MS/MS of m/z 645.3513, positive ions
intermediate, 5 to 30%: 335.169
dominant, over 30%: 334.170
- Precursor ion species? [2M+Na]+
- Elemental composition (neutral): C16H23F2N3O
- Write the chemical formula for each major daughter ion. 334.170 C16H23F2N3NaO+
- Which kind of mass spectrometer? Bruker timsTOF Pro 2
- Collision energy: stepped 20/40/60 eV
- CCS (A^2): 231.5
